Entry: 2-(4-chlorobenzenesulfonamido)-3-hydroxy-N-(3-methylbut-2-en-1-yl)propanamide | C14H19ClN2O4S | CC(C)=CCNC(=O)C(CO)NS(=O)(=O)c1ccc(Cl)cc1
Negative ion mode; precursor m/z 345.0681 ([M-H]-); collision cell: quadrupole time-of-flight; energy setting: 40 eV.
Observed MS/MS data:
111.001 86 C6H4Cl-
126.996 6
174.962 100 C6H4ClO2S-
Ion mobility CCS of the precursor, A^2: 179.0
